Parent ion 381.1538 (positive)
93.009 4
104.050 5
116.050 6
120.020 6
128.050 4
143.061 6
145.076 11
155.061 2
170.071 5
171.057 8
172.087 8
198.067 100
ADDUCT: [M+H]+
CANDIDATE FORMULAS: C18H19F3N4O2 (+1.3 ppm), C16H18F6N4 (+7.8 ppm), C16H29Cl2F3O2 (-8.3 ppm), C17H27Cl2FN2O2 (+8.3 ppm); 109 CHNOPSFCl formulas within 10 ppm
FORMULA: C18H19F3N4O2
FRAGMENTS: 172.087 C10H10N3+; 170.071 C10H8N3+
SMILES: O=C(Nc1cnc(-c2ccccc2)nc1)NC(CC1CCCO1)C(F)(F)F
INSTRUMENT: Bruker timsTOF Pro 2
COLLISION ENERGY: 60 eV
CCS: 192.2
